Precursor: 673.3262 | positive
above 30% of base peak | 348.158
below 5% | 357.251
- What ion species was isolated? [2M+Na]+
- Formula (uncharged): C20H23NO3
- Instrument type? Bruker timsTOF Pro 2
- CE: 40 eV
- CCS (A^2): 272.1
